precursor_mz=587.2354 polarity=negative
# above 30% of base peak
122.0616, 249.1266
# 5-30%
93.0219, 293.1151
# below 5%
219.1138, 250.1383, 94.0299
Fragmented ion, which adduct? [2M-H]-
So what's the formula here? C14H18N2O5
Note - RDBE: 7
Give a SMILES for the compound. CCOc1cc(C(=O)NC2(C(=O)O)CCOCC2)ccn1
MS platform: Bruker timsTOF Pro 2
Which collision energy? 60 eV
Collision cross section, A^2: 239.6
